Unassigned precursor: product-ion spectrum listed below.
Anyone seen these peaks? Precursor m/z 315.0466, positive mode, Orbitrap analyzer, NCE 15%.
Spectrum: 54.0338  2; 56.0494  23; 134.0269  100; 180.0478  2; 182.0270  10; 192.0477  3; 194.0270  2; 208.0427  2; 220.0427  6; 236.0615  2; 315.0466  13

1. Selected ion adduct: [M+H]+
2. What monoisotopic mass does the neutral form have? 314.0395
3. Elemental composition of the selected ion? C12H15N2O4S2+
4. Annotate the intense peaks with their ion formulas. 220.0427 C11H10NO2S+; 182.0270 C8H8NO2S+; 134.0269 C4H8NO2S+; 56.0494 C3H6N+
5. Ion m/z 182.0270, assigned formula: C8H8NO2S+
6. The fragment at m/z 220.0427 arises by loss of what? CH5NO2S
7. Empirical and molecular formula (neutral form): C12H14N2O4S2
8. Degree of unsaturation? 7
9. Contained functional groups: methoxy; sulfonamide; benzene ring; thiazole
10. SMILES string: COc1cccc2sc(OC3CN(S(C)(=O)=O)C3)nc12
